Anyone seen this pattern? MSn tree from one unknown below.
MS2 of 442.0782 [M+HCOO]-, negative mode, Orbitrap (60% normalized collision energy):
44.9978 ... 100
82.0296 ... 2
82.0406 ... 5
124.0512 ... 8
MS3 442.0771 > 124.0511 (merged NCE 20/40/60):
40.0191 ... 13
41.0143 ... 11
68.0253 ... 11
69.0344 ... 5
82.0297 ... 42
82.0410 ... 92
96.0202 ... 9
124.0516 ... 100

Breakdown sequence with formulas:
C19H16ClF3N3O4- -(C14H10ClF3O3)-> C5H6N3O-
FORMULA	C18H15ClF3N3O2
CLASS	Diphenylethers
SMILES	CC(O)(Cn1cncn1)c1ccc(Oc2ccc(Cl)cc2)cc1C(F)(F)F
NAME	Mefentrifluconazole
